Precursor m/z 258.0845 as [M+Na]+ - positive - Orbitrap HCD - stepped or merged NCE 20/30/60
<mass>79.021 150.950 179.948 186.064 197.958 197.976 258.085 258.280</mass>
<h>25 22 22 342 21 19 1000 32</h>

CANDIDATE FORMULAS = C11H13N3O3 (-1.8 ppm), C6H14ClN7O (+1.9 ppm), C6H13F4N3O2 (+3.8 ppm); 4 CHNOPSFCl formulas within 5 ppm
FORMULA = C11H13N3O3
PRECURSOR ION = C11H13N3NaO3+
SMILES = Cc1cc(=O)n(CCC(=O)O)c2nn(C)cc12
